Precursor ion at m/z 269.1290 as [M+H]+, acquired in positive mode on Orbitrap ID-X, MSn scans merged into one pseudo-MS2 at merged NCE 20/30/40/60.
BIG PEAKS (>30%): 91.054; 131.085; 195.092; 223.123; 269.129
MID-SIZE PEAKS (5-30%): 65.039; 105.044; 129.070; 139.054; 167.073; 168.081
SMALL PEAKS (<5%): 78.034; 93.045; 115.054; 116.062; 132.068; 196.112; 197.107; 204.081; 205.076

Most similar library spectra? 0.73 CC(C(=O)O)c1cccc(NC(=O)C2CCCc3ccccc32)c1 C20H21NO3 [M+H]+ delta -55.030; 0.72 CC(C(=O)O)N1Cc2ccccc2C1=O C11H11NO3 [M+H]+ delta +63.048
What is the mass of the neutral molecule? 268.1212
Formula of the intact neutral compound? C16H16N2O2
Parent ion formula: C16H17N2O2+
Annotate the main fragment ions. 223.123 C15H15N2+, 195.092 C13H11N2+, 131.085 C10H11+, 129.070 C10H9+, 116.062 C9H8+, 105.044 C6H5N2+, 91.054 C7H7+, 78.034 C5H4N+
Which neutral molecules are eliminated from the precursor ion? CH2O2 (formic acid (or H2O + CO)) to 223.123
Rings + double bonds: 10
Enter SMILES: O=C(O)c1cccc(N2CCC(c3ccccc3)C2)n1
